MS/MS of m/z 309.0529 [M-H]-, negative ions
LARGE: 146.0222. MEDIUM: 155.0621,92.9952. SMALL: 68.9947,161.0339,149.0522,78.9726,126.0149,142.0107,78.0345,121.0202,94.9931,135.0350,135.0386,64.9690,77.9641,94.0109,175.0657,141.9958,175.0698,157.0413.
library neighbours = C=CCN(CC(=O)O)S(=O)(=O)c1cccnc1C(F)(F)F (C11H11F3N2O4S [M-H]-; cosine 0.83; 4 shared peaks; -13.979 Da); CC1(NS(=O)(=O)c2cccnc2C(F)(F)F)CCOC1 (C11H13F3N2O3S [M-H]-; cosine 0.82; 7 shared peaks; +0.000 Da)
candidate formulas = C17H6N6O (-0.4 ppm), C11H13F3N2O3S (+0.9 ppm), C8H15ClN6O3S (-4.2 ppm); 79 CHNOPSFCl formulas within 10 ppm
formula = C11H13F3N2O3S
smiles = O=S(=O)(NCC1CCCO1)c1cccnc1C(F)(F)F
instrument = Bruker timsTOF Pro 2
collision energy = 60 eV
ccs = 170.6
